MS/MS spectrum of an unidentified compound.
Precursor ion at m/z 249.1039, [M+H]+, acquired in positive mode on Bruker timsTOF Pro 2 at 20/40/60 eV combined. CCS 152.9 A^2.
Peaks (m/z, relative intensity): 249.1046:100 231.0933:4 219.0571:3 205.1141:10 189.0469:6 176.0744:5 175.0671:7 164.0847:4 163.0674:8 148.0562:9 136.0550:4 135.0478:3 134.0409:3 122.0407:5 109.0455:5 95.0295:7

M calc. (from [M+H]+): 249.1039 - 1.0073 = 248.0966 Da
Candidate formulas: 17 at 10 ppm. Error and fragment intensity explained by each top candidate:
C13H13FN2O2 +2.1 ppm, 95%
C6H10F2N8O +8.3 ppm, 83%
C8H16N4O3S +9.3 ppm, 72%
The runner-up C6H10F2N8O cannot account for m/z 205.1141, which C13H13FN2O2 explains as C12H14FN2+.
Fragments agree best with C13H13FN2O2, which has 8 rings plus double bonds and a +2.1 ppm error.
Main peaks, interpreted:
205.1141 C12H14FN2+, loss of carbon dioxide (CO2)
189.0469 C10H6FN2O+, loss of C3H8O
175.0671 C10H8FN2+, loss of C3H6O2
163.0674 C9H8FN2+, loss of C4H6O2
95.0295 C6H4F+, loss of C7H10N2O2
Fragment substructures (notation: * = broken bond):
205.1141 *c1cnn(-c2ccc(F)cc2)c1CCC
189.0469 *C(=O)c1cnn(-c2ccc(F)cc2)c1*
175.0671 *Cc1c(*)cnn1-c1ccc(F)cc1
163.0674 *c1cnn(-c2ccc(F)cc2)c1*
Identification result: 1-(4-fluorophenyl)-5-propyl-1H-pyrazole-4-carboxylic acid (C13H13FN2O2) with SMILES CCCc1c(C(=O)O)cnn1-c1ccc(F)cc1.
